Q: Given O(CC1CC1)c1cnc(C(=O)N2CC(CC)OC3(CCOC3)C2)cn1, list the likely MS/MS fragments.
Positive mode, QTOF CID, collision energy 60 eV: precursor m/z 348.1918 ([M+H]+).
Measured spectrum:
68.0134=3 (C3H2NO+)
82.0657=4 (C5H8N+)
83.0496=36 (C5H7O+)
84.0811=3 (C5H10N+)
85.0400=2
95.0243=100 (C4H3N2O+)
123.0192=35 (C5H3N2O2+)
Collision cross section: 187.7
